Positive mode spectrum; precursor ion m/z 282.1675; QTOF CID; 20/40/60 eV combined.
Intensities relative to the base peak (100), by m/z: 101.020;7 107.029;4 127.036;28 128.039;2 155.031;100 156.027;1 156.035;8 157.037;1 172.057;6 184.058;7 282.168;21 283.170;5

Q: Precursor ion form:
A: [M+H-H2O]+
Q: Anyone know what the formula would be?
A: C16H23F2NO2
Q: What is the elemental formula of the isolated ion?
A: C16H22F2NO+
Q: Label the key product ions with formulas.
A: 184.058 C9H8F2NO+, 155.031 C8H5F2O+, 127.036 C7H5F2+
Q: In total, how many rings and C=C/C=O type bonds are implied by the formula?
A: 5
Q: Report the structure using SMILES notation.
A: c1(C(=O)NCC(CC)(CC)CCO)cc(C)c(F)cc1F
